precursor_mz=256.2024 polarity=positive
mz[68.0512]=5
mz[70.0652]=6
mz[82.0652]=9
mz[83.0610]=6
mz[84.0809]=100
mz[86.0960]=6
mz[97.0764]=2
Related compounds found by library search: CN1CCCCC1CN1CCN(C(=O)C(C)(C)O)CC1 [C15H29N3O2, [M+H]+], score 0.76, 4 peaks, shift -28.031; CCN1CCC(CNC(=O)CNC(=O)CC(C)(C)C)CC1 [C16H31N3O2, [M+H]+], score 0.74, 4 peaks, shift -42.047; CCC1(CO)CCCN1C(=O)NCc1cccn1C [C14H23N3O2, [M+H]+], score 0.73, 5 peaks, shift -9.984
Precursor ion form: [M+H]+
Exact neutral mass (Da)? 255.1947
Possible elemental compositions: C13H25N3O2 (+1.7 ppm)
MolecularFormula: C13H25N3O2
Parent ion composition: C13H26N3O2+
MS2 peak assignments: 84.0809 C5H10N+; 83.0610 C4H7N2+; 82.0652 C5H8N+
Which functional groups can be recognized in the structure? amide; alcohol; tertiary amine; piperazine
Resolved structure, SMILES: CC(O)CN1CCN(C(=O)CN(C)C2CC2)CC1
Which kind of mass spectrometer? Bruker timsTOF Pro 2
Collision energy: 60 eV
CCS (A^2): 164.5
